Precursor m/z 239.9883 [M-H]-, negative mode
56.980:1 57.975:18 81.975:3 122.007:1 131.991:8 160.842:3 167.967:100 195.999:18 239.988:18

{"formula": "C10H8ClNO2S", "fragments": "195.999 C9H7ClNS-; 167.967 C7H3ClNS-; 131.991 C7H2NS-", "groups": "carboxylic acid; benzene ring; thiazole; aryl chloride", "smiles": "O=C(O)CCc1nc2cc(Cl)ccc2s1", "instrument": "Orbitrap ID-X", "collision_energy": "NCE 20/30/60 merged"}
